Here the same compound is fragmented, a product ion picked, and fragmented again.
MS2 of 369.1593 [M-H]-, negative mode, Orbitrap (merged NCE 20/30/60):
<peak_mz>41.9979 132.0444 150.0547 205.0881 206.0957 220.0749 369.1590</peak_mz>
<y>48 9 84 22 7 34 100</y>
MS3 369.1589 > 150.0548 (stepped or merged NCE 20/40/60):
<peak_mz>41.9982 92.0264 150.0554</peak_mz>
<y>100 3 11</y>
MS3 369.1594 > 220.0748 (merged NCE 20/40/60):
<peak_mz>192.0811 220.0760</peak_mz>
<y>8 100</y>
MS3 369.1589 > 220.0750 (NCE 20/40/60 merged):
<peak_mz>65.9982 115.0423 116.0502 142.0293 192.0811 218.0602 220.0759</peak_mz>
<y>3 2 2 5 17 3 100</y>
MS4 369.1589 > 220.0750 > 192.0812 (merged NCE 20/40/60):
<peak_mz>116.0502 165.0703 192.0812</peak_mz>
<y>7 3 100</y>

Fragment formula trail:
C24H21N2O2- -(C9H11NO)-> C15H10NO- -(CO)-> C14H10N-
formula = C24H22N2O2
class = Organoheterocyclic compounds > Indoles and derivatives
smiles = COc1cccc(C(=O)NCC(c2ccccc2)c2c[nH]c3ccccc23)c1
